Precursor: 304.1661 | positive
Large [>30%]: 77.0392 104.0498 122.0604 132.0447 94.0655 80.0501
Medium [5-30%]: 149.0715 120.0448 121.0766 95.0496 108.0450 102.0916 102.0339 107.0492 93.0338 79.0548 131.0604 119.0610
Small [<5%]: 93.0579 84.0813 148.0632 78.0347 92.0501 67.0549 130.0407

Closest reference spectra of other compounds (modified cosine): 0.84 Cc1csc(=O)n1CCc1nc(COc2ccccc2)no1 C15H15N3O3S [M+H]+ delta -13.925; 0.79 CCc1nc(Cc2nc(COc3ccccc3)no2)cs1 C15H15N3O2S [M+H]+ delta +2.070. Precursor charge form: [M+H]+. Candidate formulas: C9H21N9OS (-0.5 ppm), C11H24F3N3OS (-1.3 ppm), C16H21N3O3 (+1.8 ppm), C15H26ClNO3 (-4.3 ppm), C13H25N3O3S (-9.4 ppm); 20 CHNOPSFCl formulas within 10 ppm. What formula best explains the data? C16H21N3O3. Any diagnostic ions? 77.0392 = phenyl. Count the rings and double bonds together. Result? 8. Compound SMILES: CC(C)(C)C(=O)NCCc1nc(COc2ccccc2)no1. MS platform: Bruker timsTOF Pro 2. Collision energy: 60 eV. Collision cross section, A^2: 173.1.
